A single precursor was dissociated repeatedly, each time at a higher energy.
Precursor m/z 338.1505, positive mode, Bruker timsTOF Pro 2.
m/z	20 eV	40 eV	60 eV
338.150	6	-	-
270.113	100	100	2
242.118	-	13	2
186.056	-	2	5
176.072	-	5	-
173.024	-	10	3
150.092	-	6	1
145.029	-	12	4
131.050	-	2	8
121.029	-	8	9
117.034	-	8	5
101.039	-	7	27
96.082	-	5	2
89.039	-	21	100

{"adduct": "[M+H]+", "formula": "C19H19N3O3", "smiles": "O=c1cc(C(=O)N2CCCCC2Cn2cccn2)oc2ccccc12"}
